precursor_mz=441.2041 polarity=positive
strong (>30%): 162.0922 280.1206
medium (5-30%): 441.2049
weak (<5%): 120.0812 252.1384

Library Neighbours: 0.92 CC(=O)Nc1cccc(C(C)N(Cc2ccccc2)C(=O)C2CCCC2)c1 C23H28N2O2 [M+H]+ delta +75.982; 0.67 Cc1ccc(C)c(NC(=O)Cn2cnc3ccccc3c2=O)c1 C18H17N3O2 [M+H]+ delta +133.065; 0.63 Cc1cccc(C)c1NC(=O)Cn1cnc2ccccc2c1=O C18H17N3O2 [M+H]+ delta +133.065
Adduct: [M+H]+
Candidate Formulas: C25H24N6O2 (+1.7 ppm), C16H31F2N6O2PS (+7.6 ppm), C19H28F4N2O5 (+7.7 ppm); 164 CHNOPSFCl formulas within 10 ppm
Formula: C25H24N6O2
Fragments: 280.1206 C15H14N5O+, 162.0922 C10H12NO+, 120.0812 C8H10N+
Smiles: CC(=O)Nc1cccc(C(C)N(Cc2ccccc2)C(=O)c2ccc(-n3ccnc3)nn2)c1
Instrument: Bruker timsTOF Pro 2
Collision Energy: 20 eV
Ccs: 206.1
